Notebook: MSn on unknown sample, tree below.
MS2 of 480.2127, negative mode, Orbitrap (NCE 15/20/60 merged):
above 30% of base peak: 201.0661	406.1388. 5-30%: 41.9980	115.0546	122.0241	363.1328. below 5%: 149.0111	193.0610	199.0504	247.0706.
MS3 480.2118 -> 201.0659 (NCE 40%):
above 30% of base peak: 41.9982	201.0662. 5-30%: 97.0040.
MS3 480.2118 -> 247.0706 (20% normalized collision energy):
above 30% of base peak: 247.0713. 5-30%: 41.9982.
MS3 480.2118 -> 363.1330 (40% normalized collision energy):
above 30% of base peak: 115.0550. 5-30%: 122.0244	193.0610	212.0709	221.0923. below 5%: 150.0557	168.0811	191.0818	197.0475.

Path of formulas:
C26H30N3O6- -(C15H21NO4)-> C11H9N2O2-
C26H30N3O6- -(C14H19NO2)-> C12H11N2O4-
C26H30N3O6- -(C5H11NO2)-> C21H19N2O4-
So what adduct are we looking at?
[M-H]-
Determine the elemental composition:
C26H31N3O6
Compound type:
Amino acids, peptides, and analogues
Inferred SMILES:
CC(NC(=O)C1Cc2ccccc2CN1C(=O)OC(C)(C)C)C(=O)Nc1ccc2c(c1)OCCO2
